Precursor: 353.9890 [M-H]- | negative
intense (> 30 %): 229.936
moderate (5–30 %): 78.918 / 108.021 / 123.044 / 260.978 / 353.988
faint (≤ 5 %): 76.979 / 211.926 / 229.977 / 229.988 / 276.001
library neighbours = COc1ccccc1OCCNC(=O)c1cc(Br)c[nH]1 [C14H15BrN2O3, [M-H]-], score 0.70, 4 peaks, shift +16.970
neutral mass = 354.9973
formula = C14H15BrNO3P
precursor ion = C14H14BrNO3P-
smiles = COc1ccc(OP(C)(=O)Nc2cccc(Br)c2)cc1
instrument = Orbitrap ID-X
collision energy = NCE 30%
